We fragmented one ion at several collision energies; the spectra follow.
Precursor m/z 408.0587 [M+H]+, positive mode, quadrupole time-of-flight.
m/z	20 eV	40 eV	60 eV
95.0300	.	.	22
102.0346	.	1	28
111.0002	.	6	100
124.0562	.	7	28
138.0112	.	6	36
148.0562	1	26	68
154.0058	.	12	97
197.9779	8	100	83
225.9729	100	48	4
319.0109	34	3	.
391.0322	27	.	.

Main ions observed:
391.0322 C18H13ClFN2O3S+, 319.0109 C15H9ClFN2OS+, 225.9729 C9H5ClNO2S+, 197.9779 C8H5ClNOS+, 154.0058 C7H5ClNO+, 148.0562 C9H7FN+, 124.0562 C7H7FN+, 95.0300 C6H4F+
Suggest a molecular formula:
C18H15ClFN3O3S
Structural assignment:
NC(=O)CCN(C(=O)CSc1nc2cc(Cl)ccc2o1)c1ccc(F)cc1
